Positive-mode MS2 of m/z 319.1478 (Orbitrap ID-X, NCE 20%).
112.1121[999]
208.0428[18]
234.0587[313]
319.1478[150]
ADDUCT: [M+H]+
FORMULA: C17H22N2O2S
FRAGMENTS: 234.0587 C12H12NO2S+; 112.1121 C7H14N+
GROUPS: sulfone; tertiary amine; benzene ring; pyridine; piperidine
SMILES: C1CCCN(C(C)CS(=O)(=O)c2cccc3cccnc23)C1
